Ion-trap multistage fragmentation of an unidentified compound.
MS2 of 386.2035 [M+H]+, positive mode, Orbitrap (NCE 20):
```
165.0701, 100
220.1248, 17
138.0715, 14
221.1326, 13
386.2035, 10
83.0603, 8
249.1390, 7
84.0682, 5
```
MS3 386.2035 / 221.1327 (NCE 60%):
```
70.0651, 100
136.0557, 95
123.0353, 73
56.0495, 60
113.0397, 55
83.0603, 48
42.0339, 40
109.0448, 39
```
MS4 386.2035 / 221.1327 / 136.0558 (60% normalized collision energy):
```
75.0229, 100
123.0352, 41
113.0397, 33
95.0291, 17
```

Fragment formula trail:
C25H25FN3+, minus C8H8FN3 gives C17H17+
Q: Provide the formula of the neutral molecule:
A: C25H24FN3
Q: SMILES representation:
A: CC(=NN1CCN(C2c3ccccc3-c3ccccc32)CC1)c1ccc(F)cc1
